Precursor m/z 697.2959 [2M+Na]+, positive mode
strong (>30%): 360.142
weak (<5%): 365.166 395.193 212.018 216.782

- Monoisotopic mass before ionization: 337.1539
- Candidate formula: C18H19N5O2
- Structural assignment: c12ncnc(NC3CCCN(c4ccc(C)cc4)C3=O)c1c(C)no2
- What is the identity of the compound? 3-({3-methyl-[1,2]oxazolo[5,4-d]pyrimidin-4-yl}amino)-1-(4-methylphenyl)piperidin-2-one
- Which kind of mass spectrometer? Bruker timsTOF Pro 2
- CE: 20 eV
- Collision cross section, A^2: 290.6
